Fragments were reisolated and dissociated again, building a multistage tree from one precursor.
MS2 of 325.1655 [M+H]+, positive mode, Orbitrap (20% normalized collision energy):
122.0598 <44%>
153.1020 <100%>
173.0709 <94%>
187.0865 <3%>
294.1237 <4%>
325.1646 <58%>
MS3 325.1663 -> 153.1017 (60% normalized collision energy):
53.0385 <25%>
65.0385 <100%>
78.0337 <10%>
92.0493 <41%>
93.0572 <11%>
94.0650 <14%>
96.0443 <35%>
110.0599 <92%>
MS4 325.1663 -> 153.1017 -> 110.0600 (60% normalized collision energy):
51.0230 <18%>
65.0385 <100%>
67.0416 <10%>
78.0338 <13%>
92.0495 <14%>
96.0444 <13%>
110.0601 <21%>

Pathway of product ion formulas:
C18H21N4O2+ -(C10H8N2O)-> C8H13N2O+ -(C2H5N)-> C6H8NO+
formula: C18H20N4O2
name: 3-(1H-1,3-BENZODIAZOL-2-YL)-N-[(2-METHOXYPYRIDIN-3-YL)METHYL]-N-METHYLPROPANAMIDE
smiles: COc1ncccc1CN(C)C(=O)CCc1nc2ccccc2[nH]1
